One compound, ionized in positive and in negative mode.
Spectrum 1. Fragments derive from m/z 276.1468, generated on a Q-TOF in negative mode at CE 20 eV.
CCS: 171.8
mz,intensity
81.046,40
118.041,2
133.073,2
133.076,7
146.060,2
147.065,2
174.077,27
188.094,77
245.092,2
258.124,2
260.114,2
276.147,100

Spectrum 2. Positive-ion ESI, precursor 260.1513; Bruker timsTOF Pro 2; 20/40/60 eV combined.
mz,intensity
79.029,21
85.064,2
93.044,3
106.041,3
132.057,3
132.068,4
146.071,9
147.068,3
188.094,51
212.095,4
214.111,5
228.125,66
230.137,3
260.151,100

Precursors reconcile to 277.1541 from 276.1468 as [M-H]-, 277.1546 from 260.1513 as [M+H-H2O]+.
1. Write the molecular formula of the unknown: C13H19N5O2
2. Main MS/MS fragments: from the [M+H-H2O]+ precursor, 228.125 C12H14N5+, 212.095 C11H10N5+, 188.094 C9H10N5+, 146.071 C8H8N3+, 79.029 C4H3N2+
3. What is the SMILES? COCC(C)(O)CNc1ccc(-n2ccc(C)n2)nn1
4. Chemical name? 1-methoxy-2-methyl-3-{[6-(3-methyl-1H-pyrazol-1-yl)pyridazin-3-yl]amino}propan-2-ol
